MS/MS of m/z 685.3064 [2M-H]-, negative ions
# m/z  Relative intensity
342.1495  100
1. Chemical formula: C15H25N3O4S
2. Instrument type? Bruker timsTOF Pro 2
3. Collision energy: 20 eV
4. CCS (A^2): 249.2
